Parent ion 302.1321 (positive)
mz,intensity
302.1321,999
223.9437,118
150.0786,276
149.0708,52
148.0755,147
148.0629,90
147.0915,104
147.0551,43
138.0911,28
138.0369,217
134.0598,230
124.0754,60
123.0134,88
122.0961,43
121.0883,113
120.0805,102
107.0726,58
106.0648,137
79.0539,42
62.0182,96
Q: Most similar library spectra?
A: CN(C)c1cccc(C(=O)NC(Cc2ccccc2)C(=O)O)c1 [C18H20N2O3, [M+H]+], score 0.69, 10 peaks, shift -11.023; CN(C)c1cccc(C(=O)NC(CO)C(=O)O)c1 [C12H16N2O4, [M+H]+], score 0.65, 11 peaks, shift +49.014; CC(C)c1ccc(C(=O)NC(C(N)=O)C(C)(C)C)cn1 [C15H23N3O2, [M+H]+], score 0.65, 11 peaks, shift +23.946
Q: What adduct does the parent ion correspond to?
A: [M+H]+
Q: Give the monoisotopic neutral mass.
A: 301.1249
Q: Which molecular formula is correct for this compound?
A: C16H19N3OS
Q: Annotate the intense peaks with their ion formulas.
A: 150.0786 C8H10N2O+; 148.0755 C9H10NO+; 138.0369 C7H8NS+; 134.0598 C8H8NO+; 106.0648 C7H8N+
Q: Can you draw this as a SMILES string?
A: CCc1ccc(C=NNC(=O)c2cccc(N(C)C)c2)s1
Q: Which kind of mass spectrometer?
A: Orbitrap ID-X
Q: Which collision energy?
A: merged NCE 20/30/45/60
